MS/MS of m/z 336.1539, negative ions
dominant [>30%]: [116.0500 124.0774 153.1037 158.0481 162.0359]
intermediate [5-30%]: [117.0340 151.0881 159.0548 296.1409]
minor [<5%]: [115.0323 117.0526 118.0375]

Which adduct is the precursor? [M-H]-. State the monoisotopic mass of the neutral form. 337.1602. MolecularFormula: C17H21F2N3O2. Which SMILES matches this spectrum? c1ccccc1C(NC(=O)N1CCCC2C(=O)N(C)CC21)C(F)F. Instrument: Bruker timsTOF Pro 2. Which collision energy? 40 eV. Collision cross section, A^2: 180.2.
